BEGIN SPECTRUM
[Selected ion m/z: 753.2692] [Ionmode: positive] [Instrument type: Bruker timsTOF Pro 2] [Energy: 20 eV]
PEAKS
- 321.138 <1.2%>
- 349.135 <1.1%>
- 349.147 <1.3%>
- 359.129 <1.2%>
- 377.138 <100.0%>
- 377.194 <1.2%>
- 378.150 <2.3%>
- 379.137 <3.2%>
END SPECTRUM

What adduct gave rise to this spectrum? [2M+H]+
Formula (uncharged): C18H21ClN4O3
